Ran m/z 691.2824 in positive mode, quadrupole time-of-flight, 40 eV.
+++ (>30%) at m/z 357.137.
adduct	[2M+Na]+
formula	C16H22N4O2S
